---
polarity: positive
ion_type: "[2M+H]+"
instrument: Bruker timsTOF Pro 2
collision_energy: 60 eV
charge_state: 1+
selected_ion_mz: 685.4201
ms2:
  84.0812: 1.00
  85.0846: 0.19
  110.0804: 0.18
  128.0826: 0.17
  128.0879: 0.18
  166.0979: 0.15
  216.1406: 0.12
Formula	C19H26N4O2
Precursor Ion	C38H53N8O4+
Diagnostic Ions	84.0812 = tetrahydropyridinium (piperidine type)
Rdbe	9
Groups	amide, tertiary amine, benzene ring, piperidine
Smiles	Cc1ccccc1CC(=O)N1CCCCC1c1nnc(CN(C)C)o1
